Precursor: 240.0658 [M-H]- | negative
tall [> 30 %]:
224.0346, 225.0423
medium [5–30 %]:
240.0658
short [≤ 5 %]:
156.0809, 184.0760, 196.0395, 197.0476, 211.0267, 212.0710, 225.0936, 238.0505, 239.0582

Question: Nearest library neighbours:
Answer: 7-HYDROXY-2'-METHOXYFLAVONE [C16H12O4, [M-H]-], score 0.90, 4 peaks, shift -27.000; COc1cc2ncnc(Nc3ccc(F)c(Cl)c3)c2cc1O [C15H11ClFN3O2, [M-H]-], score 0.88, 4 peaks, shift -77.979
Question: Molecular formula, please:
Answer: C14H11NO3
Question: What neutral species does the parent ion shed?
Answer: CH3 (a methyl radical) to 225.0423
Question: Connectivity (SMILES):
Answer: c1ccc2c(c1)C1=C(C(=O)C2=O)C(C)(C)C(=O)N1
Question: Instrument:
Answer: Orbitrap ID-X
Question: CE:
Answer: NCE 45
